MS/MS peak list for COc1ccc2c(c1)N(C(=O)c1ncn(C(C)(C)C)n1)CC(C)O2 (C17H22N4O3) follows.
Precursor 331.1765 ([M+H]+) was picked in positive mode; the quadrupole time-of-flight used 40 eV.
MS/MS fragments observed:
MINOR: [70.041	126.067	138.056	147.069	162.092	164.071	191.058	257.104]
INTERMEDIATE: [96.020	123.045	178.087	217.073	275.115]
DOMINANT: [150.056	179.095	180.102	206.082]
Ion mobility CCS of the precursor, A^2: 179.5
